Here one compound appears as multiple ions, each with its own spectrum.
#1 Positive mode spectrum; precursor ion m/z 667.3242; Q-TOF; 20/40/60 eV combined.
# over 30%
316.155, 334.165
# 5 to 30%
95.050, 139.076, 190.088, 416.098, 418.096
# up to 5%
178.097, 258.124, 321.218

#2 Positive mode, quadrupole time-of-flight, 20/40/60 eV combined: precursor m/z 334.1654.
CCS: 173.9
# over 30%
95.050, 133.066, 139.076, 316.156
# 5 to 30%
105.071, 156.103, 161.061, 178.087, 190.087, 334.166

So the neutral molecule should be 333.1585 from 667.3242 as [2M+H]+; 333.1581 from 334.1654 as [M+H]+.
Q: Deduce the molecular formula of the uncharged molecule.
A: C18H23NO5
Q: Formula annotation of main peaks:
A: from the [M+H]+ precursor, 316.156 C18H22NO4+; 139.076 C8H11O2+; 133.066 C9H9O+; 105.071 C8H9+; 95.050 C6H7O+
Q: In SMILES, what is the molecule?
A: O=C(NCC(C(=O)O)C1CCOCC1)C1COc2ccccc2C1
